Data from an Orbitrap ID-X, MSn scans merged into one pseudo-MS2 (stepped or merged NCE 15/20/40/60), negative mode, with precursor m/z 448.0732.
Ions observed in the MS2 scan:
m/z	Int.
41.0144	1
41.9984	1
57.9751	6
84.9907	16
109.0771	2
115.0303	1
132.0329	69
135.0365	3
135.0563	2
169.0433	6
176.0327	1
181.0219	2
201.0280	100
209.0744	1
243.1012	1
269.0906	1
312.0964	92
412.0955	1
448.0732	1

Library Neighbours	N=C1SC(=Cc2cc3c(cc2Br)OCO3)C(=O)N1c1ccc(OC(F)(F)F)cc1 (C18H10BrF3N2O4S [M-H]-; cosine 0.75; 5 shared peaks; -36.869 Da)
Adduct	[M+Cl]-
Formula	C18H18F3N3O3S
Groups	amide, thioether, benzene ring, pyrimidine, trifluoromethyl
Smiles	CC(C)c1cc(=O)n2c(n1)SCC2CC(=O)Nc1ccc(OC(F)(F)F)cc1
